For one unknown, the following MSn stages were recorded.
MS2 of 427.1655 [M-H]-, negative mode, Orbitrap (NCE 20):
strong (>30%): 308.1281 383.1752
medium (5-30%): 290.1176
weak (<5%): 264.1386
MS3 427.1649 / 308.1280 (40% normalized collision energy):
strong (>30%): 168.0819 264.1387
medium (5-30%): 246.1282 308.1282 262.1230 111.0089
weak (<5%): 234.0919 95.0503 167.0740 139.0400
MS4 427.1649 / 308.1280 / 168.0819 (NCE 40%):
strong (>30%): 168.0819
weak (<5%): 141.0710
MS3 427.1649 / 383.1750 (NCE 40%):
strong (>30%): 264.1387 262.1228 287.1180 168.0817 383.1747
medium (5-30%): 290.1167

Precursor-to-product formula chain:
C26H23N2O4-, minus C7H5NO gives C19H18NO3-, minus C7H8O3 gives C12H10N-
C26H23N2O4-, minus CO2 gives C25H23N2O2-
Q: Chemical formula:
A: C26H24N2O4
Q: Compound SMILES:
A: O=C(Nc1ccccc1)Nc1ccc(-c2ccc(C(=O)C3CCCC3C(=O)O)cc2)cc1
